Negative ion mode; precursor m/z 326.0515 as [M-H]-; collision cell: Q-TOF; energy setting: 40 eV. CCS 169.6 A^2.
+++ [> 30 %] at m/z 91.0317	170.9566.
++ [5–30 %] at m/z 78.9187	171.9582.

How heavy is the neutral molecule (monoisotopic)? 327.0582
Anyone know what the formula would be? C13H18BrN3O2
Fragment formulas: 170.9566 C5H4BrN2-; 91.0317 C5H3N2-; 78.9187 Br-
Which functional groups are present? alcohol; urea; pyridine; aryl bromide
Which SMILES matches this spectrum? O=C(NCC1(O)CCCCC1)Nc1ccncc1Br
